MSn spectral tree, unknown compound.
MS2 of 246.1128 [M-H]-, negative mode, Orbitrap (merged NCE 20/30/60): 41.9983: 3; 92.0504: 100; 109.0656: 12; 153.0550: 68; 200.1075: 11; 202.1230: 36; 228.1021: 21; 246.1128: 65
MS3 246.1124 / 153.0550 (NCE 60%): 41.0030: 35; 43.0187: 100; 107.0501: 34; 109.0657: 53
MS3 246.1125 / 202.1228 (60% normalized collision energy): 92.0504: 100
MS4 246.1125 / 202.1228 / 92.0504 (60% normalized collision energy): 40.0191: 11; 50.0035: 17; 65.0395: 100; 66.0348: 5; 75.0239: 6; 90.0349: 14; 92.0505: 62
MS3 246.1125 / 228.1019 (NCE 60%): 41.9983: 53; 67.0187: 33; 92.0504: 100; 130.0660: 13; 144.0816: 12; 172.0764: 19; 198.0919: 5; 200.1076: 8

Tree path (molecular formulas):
C14H16NO3-, minus C6H7N gives C8H9O3-
C14H16NO3-, minus CO2 gives C13H16NO-, minus C7H10O gives C6H6N-
C14H16NO3-, minus H2O gives C14H14NO2-
Chemical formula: C14H17NO3. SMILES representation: O=C(O)C1CCCCC1C(=O)Nc1ccccc1.
